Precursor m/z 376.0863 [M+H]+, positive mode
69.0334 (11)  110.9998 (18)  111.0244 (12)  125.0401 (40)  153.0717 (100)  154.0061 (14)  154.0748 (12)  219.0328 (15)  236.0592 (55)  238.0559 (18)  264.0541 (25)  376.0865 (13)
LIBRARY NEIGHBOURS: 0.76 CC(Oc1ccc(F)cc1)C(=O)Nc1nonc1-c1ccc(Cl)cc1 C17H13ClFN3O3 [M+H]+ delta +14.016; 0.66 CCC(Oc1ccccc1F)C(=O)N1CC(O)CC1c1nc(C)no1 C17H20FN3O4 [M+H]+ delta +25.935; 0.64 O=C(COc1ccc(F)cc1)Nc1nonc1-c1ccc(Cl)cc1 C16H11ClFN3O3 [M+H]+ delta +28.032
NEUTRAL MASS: 375.0786
FORMULA: C18H15ClFN3O3
RDBE: 12
SMILES: CCC(Oc1ccccc1F)C(=O)Nc1nonc1-c1ccc(Cl)cc1
INSTRUMENT: Bruker timsTOF Pro 2
COLLISION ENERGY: 20/40/60 eV combined
CCS: 181.6
